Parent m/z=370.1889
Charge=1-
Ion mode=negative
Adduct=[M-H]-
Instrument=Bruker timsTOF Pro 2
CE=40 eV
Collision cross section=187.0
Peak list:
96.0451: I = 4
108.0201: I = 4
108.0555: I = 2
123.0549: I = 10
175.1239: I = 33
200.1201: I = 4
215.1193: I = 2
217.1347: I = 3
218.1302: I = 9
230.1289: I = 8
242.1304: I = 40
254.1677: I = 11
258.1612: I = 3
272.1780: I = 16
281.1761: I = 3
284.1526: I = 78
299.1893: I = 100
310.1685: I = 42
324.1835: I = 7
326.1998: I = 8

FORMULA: C19H25N5O3
SMILES: CC(C)(C(=O)O)n1cc(NC(=O)c2ccc(N3CCCCCC3)nc2)cn1
